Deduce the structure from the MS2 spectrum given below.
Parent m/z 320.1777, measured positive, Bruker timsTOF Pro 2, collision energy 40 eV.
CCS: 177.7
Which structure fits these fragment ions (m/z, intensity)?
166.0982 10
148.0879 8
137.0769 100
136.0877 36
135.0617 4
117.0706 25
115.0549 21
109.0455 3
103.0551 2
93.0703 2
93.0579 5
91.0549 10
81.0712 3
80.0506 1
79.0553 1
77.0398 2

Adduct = [M+H]+
Formula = C17H22FN3O2
Groups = alcohol, benzene ring, aryl fluoride
Smiles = Cc1cc(F)ccc1C(C)n1cc(CC2(O)CCOCC2)nn1
